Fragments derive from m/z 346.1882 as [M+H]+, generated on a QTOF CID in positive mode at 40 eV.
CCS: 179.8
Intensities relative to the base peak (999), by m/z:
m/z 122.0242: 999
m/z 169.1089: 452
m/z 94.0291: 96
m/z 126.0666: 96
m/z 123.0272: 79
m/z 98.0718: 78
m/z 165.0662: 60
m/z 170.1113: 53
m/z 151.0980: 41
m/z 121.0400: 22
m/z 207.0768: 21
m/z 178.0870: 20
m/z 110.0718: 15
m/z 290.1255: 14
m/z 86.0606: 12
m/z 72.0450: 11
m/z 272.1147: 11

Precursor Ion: C17H24N5O3+
Formula: C17H23N5O3
Groups: amide; pyridine; morpholine
Smiles: Cc1n[nH]c(C2CN(C(=O)c3cccnc3OCC(C)C)CCO2)n1
